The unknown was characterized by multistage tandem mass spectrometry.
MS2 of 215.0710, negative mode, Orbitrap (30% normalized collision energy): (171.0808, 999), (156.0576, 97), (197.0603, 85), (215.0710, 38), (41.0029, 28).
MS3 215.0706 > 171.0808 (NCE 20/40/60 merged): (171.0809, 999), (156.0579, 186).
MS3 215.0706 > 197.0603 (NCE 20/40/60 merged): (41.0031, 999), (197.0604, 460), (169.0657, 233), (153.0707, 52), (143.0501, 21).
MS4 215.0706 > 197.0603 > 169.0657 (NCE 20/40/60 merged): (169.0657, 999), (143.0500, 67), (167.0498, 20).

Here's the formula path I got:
C13H11O3- -(CO2)-> C12H11O-
C13H11O3- -(H2O)-> C13H9O2- -(CO)-> C12H9O-
The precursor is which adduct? [M-H]-. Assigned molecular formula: C13H12O3. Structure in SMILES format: O=C(O)CCc1ccc2ccccc2c1O.
